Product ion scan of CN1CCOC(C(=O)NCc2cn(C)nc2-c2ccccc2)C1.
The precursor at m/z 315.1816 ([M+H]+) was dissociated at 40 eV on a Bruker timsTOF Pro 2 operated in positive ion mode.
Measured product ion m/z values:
strong (>30%): 130.066 171.092
medium (5-30%): 100.076 103.055 115.054 127.054 144.081 154.066 159.092
weak (<5%): 116.050 156.069
